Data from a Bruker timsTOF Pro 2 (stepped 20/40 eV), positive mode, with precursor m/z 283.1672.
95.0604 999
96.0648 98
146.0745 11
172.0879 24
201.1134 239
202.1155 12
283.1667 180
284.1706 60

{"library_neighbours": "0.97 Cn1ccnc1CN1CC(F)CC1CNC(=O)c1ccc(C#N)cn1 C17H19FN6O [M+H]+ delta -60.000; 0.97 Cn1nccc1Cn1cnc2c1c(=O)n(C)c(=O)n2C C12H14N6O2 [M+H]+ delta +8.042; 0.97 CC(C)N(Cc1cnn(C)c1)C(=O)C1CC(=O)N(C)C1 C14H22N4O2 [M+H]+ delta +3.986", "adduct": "[M+H]+", "neutral_mass": "282.1593", "formula": "C15H18N6", "smiles": "Cn1ccnc1CN1CCN(c2ccc(C#N)cn2)CC1", "name": "6-{4-[(1-methyl-1H-imidazol-2-yl)methyl]piperazin-1-yl}pyridine-3-carbonitrile"}
